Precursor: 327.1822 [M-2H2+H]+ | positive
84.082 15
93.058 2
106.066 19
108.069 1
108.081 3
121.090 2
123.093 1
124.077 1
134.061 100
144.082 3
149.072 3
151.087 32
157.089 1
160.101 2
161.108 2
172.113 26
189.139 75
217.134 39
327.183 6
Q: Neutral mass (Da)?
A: 330.2056
Q: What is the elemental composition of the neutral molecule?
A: C18H26N4O2
Q: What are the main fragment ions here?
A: 172.113 C12H14N+; 151.087 C8H11N2O+; 134.061 C8H8NO+; 106.066 C7H8N+; 84.082 C5H10N+
Q: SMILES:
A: COCc1ccc(CNCC2CC(c3nnc(C)[nH]3)CC2O)cc1
Q: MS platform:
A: Bruker timsTOF Pro 2
Q: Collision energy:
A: 40 eV
Q: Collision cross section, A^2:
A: 188.2
